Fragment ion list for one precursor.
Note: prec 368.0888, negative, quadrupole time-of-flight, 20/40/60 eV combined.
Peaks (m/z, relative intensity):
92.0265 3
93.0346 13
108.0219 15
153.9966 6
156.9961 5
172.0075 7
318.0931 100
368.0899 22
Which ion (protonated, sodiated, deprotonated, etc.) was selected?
[M-H]-
Top-ranked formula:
C16H17F2N3O3S
functional_groups:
aniline nitrogen, sulfonamide, benzene ring, pyridine, pyrrolidine
Top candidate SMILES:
O=S(=O)(NC1CCN(c2ccccn2)C1)c1ccccc1OC(F)F
